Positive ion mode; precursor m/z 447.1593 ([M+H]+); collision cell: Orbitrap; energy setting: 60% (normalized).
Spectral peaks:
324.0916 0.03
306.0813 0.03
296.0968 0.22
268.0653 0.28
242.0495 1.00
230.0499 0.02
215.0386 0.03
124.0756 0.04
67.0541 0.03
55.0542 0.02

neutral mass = 446.1525
formula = C23H22N6O2S
smiles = COc1cccc(NC(=O)C2CCN(c3nc4ccc(-c5cncnc5)nc4s3)CC2)c1
name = N-(3-METHOXYPHENYL)-1-[5-(PYRIMIDIN-5-YL)-[1,3]THIAZOLO[5,4-B]PYRIDIN-2-YL]PIPERIDINE-4-CARBOXAMIDE
